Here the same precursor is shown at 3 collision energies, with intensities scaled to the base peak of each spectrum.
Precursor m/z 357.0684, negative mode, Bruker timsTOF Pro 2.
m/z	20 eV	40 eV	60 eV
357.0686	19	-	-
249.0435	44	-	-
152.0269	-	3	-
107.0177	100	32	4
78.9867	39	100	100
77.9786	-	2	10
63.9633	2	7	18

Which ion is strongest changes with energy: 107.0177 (C3H7O2S-) at the low end, 78.9867 (CH3O2S-) at the high end.
{"adduct": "[M-H]-", "fragments": "249.0435 C12H10ClN2O2-, 107.0177 C3H7O2S-, 78.9867 CH3O2S-, 63.9633 O2S-", "formula": "C15H19ClN2O4S", "smiles": "CCS(=O)(=O)CC(=O)NC1CCCN(c2ccccc2Cl)C1=O", "name": "N-[1-(2-chlorophenyl)-2-oxopiperidin-3-yl]-2-(ethanesulfonyl)acetamide"}
